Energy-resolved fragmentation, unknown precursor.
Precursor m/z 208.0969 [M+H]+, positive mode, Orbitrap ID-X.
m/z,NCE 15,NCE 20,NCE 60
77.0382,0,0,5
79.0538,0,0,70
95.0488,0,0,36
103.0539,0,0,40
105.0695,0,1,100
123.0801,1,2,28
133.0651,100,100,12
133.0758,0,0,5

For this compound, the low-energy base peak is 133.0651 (C9H9O+) and the high-energy base peak is 105.0695 (C8H9+).
Which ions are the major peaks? 133.0651 C9H9O+, 105.0695 C8H9+, 103.0539 C8H7+. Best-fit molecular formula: C11H13NO3. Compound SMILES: Cc1cc(C)cc(C(=O)NCC(=O)O)c1. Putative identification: 3,5-dimethylbenzoic acid glycine.
